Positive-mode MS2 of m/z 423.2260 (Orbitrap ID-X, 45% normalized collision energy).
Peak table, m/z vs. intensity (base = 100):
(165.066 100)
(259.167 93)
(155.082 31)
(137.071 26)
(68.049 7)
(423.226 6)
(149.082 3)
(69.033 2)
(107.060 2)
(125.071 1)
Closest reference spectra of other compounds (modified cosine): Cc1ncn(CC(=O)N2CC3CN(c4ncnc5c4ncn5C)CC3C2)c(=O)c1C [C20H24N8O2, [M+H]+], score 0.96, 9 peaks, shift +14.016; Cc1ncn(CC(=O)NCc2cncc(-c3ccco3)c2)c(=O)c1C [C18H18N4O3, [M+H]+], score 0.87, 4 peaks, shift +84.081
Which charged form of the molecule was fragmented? [M+H]+
Deduce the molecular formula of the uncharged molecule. C21H26N8O2
MS2 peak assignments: 259.167 C13H19N6+; 165.066 C8H9N2O2+; 149.082 C7H9N4+; 137.071 C7H9N2O+; 68.049 C4H6N+
Compound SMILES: N1(c2ccc3nnc(CC)n3n2)CC2CN(C(=O)Cn3cnc(C)c(C)c3=O)CC2C1
